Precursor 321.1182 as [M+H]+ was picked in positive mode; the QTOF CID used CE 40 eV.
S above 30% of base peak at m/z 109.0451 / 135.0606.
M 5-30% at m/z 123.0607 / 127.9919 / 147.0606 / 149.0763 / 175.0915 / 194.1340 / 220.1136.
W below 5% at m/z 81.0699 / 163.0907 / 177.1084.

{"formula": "C15H17FN4OS", "smiles": "O=C(Nc1nncs1)N1CCC(Cc2cccc(F)c2)CC1"}
